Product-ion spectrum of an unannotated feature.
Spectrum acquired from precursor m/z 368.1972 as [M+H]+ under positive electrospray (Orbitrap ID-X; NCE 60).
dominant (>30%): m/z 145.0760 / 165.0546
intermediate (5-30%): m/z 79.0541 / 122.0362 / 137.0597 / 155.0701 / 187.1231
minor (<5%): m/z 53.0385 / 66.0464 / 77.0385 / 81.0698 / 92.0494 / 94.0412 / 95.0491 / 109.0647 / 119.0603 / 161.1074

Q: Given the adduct [M+H]+, what is the neutral mass? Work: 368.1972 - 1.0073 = 367.1899 Da.
Candidate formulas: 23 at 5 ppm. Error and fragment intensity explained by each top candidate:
C21H25N3O3 +0.9 ppm, 100%
C19H27F2N3S +1.5 ppm, 89%
C18H26FN3O4 -2.2 ppm, 100%
C15H26N7O2P +3.7 ppm, 59%
Rather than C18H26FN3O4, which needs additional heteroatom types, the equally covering C21H25N3O3 is selected (+0.9 ppm, RDBE 11).
Taking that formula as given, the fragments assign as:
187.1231 C12H15N2+, loss of C9H11NO3
165.0546 C9H9O3+, loss of C12H17N3
145.0760 C9H9N2+, loss of C12H17NO3
137.0597 C8H9O2+, loss of C13H17N3O
122.0362 C7H6O2+, loss of C14H20N3O
109.0647 C7H9O+, loss of C14H17N3O2
94.0412 C6H6O+, loss of C15H20N3O2
79.0541 C6H7+, loss of C15H19N3O3
77.0385 C6H5+, loss of C15H21N3O3; phenyl
Matched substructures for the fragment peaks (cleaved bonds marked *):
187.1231 *C(C)c1nc2ccccc2n1CCC
165.0546 *C(=O)c1ccc(OC)c(OC)c1
137.0597 *c1ccc(OC)c(OC)c1
Conclusion: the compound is CCCn1c(C(C)NC(=O)c2ccc(OC)c(OC)c2)nc2ccccc21, formula C21H25N3O3.
